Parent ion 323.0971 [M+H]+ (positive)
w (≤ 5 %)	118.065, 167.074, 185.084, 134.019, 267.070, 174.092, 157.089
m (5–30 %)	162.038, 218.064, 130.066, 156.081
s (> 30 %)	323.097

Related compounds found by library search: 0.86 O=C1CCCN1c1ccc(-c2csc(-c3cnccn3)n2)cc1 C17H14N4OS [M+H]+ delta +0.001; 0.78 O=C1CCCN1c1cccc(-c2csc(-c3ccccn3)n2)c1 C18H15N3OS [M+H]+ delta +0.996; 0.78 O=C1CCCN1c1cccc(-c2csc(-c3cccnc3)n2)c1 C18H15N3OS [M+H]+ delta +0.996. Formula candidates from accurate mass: C17H14N4OS (+3.1 ppm), C16H18O5S (+7.2 ppm), C9H21F2N2O4PS (-9.2 ppm); 73 CHNOPSFCl formulas within 10 ppm. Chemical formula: C17H14N4OS. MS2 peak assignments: 267.070 C14H11N4S+, 162.038 C9H8NS+, 130.066 C9H8N+, 118.065 C8H8N+. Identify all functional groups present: lactam; benzene ring; thiazole. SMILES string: O=C1CCCN1c1cccc(-c2csc(-c3cnccn3)n2)c1. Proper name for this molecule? 1-{3-[2-(pyrazin-2-yl)-1,3-thiazol-4-yl]phenyl}pyrrolidin-2-one. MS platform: Bruker timsTOF Pro 2. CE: 20/40/60 eV combined. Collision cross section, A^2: 174.3.
